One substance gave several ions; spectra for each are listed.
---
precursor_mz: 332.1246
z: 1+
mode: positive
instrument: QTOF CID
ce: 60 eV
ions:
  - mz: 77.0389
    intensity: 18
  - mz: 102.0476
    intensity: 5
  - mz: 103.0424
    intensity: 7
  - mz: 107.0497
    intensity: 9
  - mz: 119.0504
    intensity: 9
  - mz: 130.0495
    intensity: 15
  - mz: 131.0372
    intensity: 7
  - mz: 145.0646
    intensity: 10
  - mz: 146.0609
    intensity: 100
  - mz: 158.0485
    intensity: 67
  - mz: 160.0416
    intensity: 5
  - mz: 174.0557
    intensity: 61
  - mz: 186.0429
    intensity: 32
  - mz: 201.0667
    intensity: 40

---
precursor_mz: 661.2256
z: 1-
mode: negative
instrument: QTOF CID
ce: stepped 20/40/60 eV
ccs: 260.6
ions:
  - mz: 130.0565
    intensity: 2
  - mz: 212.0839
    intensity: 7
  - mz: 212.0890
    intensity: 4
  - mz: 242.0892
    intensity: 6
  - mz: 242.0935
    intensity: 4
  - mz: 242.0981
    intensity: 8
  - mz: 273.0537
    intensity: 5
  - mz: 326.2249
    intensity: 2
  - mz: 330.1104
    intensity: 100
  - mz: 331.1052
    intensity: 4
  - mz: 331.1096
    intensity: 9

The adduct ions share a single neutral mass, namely 331.1173 from 332.1246 as [M+H]+; 331.1164 from 661.2256 as [2M-H]-.
{"formula": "C16H17N3O5", "fragments": "from the [M+H]+ precursor, 201.0667 C11H9N2O2+; 186.0429 C10H6N2O2+; 158.0485 C9H6N2O+; 130.0495 C5H8NO3+; 77.0389 C6H5+", "smiles": "COc1ccc(-c2n[nH]cc2C(=O)N2CCOC(C(=O)O)C2)cc1"}
